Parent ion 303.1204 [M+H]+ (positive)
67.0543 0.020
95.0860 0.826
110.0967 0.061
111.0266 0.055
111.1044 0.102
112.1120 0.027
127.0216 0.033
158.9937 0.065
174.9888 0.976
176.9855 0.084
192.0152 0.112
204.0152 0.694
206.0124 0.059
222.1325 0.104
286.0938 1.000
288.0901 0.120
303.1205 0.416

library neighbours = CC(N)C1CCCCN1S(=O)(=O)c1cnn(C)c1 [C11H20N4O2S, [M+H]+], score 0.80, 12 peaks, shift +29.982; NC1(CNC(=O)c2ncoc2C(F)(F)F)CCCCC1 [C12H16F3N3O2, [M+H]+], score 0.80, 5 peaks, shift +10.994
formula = C13H22N2O2S2
fragments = 286.0938 C13H20NO2S2+, 204.0152 C7H10NO2S2+, 192.0152 C6H10NO2S2+, 174.9888 C6H7O2S2+, 95.0860 C7H11+
smiles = Cc1cc(S(=O)(=O)NCC2(N)CCCCC2)c(C)s1
name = N-[(1-aminocyclohexyl)methyl]-2,5-dimethylthiophene-3-sulfonamide
instrument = Bruker timsTOF Pro 2
collision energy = 20 eV
ccs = 172.3
